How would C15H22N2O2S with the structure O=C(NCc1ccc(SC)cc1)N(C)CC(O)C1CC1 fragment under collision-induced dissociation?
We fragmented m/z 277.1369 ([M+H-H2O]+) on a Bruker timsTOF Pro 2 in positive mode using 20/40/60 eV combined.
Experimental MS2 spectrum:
{"productMz": [78.0469,98.0970,121.0113,122.0190,124.0154,137.0427,139.0391,277.1379], "int": [4,18,13,36,2,100,6,8], "annotation": ["C6H6+","C6H12N+","C7H5S+","C7H6S+","","C8H9S+","","C15H21N2OS+"]}
